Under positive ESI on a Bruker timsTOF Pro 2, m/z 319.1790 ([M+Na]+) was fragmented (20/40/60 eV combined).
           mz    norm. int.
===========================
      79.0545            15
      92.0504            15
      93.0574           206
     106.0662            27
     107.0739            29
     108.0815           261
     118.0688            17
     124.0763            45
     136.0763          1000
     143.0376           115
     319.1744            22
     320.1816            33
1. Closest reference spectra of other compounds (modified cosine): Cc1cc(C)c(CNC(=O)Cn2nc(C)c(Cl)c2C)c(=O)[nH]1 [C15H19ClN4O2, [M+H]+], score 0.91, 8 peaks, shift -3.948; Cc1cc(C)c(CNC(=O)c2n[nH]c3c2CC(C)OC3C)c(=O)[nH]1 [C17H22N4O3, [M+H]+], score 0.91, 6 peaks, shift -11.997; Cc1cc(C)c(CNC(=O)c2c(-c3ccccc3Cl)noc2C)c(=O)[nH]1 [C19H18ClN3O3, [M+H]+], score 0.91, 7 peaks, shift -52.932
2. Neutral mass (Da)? 296.1889
3. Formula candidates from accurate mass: C17H29O2P (-2.5 ppm), C19H24N2O (+3.1 ppm), C13H26F2N2O3 (-4.6 ppm); 14 CHNOPSFCl formulas within 10 ppm
4. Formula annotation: C19H24N2O
5. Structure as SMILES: CCCC(=O)Nc1cccc(CNCc2ccc(C)cc2)c1
